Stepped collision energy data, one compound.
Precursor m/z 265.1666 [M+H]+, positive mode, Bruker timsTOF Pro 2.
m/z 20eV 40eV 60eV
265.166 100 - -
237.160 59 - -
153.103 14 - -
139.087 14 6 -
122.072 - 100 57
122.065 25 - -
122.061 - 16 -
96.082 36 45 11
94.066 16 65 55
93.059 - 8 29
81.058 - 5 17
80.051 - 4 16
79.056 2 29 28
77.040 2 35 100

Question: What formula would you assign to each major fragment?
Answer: 122.072 C6H8N3+, 122.061 C7H8NO+, 96.082 C6H10N+, 94.066 C6H8N+, 93.059 C6H7N+, 81.058 C5H7N+, 80.051 C5H6N+, 79.056 C6H7+
Question: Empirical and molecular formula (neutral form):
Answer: C13H20N4O2
Question: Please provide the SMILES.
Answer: n1nc2c([nH]1)CCC(C(=O)NCC1(C)CCOC1)C2
Question: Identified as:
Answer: N-[(3-methyloxolan-3-yl)methyl]-4,5,6,7-tetrahydro-1H-1,2,3-benzotriazole-5-carboxamide
